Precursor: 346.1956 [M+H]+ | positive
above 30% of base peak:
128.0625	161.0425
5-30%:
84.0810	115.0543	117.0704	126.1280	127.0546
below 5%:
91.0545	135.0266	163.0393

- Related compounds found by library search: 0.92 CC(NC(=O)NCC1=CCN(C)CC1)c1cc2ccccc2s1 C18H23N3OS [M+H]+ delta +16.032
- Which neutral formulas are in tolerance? C14H30F2NO4P (+0.8 ppm), C19H27N3OS (+2.4 ppm), C16H25F2N3O3 (+5.6 ppm), C21H25F2NO (-6.1 ppm), C11H26ClF2N7O (+8.1 ppm); 36 CHNOPSFCl formulas within 10 ppm
- Formula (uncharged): C19H27N3OS
- Is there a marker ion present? 84.0810 = tetrahydropyridinium (piperidine type)
- Total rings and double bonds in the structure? 8
- Functional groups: tertiary amine; urea; benzene ring; piperidine; thiophene
- What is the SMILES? CC(NC(=O)NC1CCN(C(C)C)CC1)c1cc2ccccc2s1
- Compound: 3-[1-(1-benzothiophen-2-yl)ethyl]-1-[1-(propan-2-yl)piperidin-4-yl]urea
- Which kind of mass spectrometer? Bruker timsTOF Pro 2
- Energy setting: 60 eV
- CCS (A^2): 184.4
